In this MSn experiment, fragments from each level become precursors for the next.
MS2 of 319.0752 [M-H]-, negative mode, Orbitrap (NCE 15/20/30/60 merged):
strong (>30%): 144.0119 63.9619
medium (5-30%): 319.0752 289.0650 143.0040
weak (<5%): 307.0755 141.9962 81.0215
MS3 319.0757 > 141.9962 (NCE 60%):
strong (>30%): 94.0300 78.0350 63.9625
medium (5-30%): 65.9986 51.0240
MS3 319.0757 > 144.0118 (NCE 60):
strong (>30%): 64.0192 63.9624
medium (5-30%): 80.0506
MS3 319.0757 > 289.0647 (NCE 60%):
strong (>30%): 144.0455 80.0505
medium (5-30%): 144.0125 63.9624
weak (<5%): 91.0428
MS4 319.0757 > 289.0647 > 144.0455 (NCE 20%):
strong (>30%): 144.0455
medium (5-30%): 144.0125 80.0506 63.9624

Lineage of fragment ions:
C15H15N2O4S- -(C10H11NO2)-> C5H4NO2S-
C15H15N2O4S- -(C10H9NO2)-> C5H6NO2S-
C15H15N2O4S- -(CH2O)-> C14H13N2O3S-
{"formula": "C15H16N2O4S", "smiles": "S(=O)(=O)(c1cc(C(=O)O)n(C)c1)N1CCCc2ccccc21"}
